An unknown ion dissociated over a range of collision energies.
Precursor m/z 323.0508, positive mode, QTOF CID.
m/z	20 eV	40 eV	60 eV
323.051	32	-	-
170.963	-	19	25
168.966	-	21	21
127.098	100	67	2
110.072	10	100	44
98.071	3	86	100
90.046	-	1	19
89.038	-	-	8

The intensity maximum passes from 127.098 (C5H11N4+) at low energy to 98.071 (C4H8N3+) at high energy.
How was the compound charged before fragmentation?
[M+H]+
What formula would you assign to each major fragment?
168.966 C7H6Br+, 127.098 C5H11N4+, 110.072 C5H8N3+, 98.071 C4H8N3+, 90.046 C7H6+
Molecular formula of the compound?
C13H15BrN4O
Structure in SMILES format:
Cc1nnc(CNC(=O)Cc2cccc(Br)c2)n1C
